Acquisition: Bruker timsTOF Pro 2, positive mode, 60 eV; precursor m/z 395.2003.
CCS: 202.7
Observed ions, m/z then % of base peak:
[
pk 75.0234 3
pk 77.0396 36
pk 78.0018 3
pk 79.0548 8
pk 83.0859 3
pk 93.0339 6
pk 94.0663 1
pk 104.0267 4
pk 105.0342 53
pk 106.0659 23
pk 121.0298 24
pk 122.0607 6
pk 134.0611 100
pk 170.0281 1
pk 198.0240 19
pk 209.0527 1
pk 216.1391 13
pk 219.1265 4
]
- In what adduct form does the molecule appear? [M+H]+
- Precursor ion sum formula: C20H31N2O4S+
- Which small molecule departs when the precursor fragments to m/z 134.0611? C12H23NO3S
- Best-fit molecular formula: C20H30N2O4S
- Suggested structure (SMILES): CC1CN(C(=O)c2ccc(S(=O)(=O)N(C)C3CCCCC3)cc2)CCCO1
